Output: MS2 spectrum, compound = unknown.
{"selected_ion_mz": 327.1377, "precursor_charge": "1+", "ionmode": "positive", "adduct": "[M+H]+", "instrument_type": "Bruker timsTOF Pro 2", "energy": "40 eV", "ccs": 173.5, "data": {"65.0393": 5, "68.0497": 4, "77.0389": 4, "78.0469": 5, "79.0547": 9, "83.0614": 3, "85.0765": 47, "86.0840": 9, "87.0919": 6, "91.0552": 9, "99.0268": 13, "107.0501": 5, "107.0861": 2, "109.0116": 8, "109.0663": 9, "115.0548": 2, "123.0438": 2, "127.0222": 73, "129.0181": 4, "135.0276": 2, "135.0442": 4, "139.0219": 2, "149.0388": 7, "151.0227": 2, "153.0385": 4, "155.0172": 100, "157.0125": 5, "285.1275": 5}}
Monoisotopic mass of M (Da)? 326.1300. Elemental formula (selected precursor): C15H23N2O4S+. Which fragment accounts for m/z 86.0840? C4H10N2+. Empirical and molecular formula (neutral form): C15H22N2O4S. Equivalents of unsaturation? 6. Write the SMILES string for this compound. CCOc1ccc(C)cc1S(=O)(=O)N1CCN(C(C)=O)CC1.
